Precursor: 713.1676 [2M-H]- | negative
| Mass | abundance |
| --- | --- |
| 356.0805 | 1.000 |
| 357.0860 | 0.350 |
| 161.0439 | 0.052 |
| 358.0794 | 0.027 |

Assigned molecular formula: C18H16ClN3O3
Instrument: Bruker timsTOF Pro 2
Energy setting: 20 eV
Collision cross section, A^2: 251.3
